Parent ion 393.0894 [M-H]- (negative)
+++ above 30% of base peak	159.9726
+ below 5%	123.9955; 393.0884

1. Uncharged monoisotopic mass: 394.0963
2. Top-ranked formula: C18H20Cl2N4O2
3. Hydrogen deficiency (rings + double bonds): 10
4. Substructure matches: amide, benzene ring, piperidine, pyrazole, aryl chloride
5. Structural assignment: Cc1nn(C)cc1C(=O)N1CCCCC1C(=O)Nc1ccc(Cl)cc1Cl
6. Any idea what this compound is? N-(2,4-dichlorophenyl)-1-(1,3-dimethyl-1H-pyrazole-4-carbonyl)piperidine-2-carboxamide
7. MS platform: Bruker timsTOF Pro 2
8. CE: 40 eV
9. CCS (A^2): 192.9
